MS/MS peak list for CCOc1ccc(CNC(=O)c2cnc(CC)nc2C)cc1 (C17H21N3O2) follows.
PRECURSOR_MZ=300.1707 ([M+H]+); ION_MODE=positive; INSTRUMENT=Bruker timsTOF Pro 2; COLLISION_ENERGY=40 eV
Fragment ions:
strong (>30%): 107.050
medium (5-30%): 135.081 149.072
weak (<5%): 77.040 94.029
